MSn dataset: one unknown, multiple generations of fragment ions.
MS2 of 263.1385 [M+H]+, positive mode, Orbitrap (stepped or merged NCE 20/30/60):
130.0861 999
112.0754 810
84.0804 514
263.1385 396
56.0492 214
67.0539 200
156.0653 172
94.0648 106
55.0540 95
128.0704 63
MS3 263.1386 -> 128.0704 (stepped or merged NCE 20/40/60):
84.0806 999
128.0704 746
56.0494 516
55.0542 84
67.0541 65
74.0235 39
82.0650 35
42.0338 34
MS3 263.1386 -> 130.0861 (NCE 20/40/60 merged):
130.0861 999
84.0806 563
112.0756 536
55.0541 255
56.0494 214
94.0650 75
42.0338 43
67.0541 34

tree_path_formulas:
C14H19N2O3+ -(C8H9NO)-> C6H10NO2+
C14H19N2O3+ -(C8H7NO)-> C6H12NO2+
{"formula": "C14H18N2O3", "smiles": "Cc1cccc(NC(=O)N2CCC(C(=O)O)CC2)c1", "name": "1-[(3-methylphenyl)carbamoyl]piperidine-4-carboxylic acid"}
